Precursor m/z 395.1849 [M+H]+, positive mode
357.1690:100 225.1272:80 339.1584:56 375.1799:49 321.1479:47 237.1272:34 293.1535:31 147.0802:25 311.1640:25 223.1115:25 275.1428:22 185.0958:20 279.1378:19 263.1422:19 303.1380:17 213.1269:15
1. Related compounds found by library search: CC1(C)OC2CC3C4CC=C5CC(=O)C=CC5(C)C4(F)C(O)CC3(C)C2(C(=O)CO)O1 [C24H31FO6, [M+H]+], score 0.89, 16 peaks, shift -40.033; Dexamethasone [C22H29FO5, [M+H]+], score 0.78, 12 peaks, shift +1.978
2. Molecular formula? C21H27FO6
3. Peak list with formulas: 375.1799 C21H27O6+; 357.1690 C21H25O5+; 339.1584 C21H23O4+; 321.1479 C21H21O3+; 311.1640 C20H23O3+; 237.1272 C17H17O+; 225.1272 C16H17O+; 147.0802 C10H11O+
4. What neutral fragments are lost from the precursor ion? FH (hydrogen fluoride) to 375.1799
5. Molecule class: Hydroxysteroids
6. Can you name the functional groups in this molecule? ketone; alcohol; steroid-type tetracycle
7. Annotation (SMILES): CC12C=CC(=O)C=C1CCC1C3CC(O)C(O)(C(=O)CO)C3(C)CC(O)C12F
8. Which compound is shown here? triamcinolone
9. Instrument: Orbitrap ID-X
10. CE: NCE 15%
